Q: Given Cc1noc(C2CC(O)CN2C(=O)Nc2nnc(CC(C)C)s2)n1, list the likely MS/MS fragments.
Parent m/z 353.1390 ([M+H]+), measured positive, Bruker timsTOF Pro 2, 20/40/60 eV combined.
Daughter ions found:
- intense (over 30%): 86.060; 170.093; 184.055
- moderate (5 to 30%): 68.050; 141.049; 142.008; 353.141
Collision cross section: 185.4
